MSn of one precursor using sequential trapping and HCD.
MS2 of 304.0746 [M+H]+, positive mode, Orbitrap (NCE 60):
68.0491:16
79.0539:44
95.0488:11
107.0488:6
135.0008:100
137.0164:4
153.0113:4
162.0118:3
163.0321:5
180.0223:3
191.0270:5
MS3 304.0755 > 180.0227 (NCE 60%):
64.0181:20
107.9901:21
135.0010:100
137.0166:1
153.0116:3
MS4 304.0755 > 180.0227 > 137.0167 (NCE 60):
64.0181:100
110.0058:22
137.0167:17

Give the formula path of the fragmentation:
C14H14N3O3S+ -(C7H8O2)-> C7H6N3OS+ -(CHNO)-> C6H5N2S+
{"formula": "C14H13N3O3S", "smiles": "O=C(O)C1CC2CCC1N2C(=O)c1ncnc2ccsc12"}
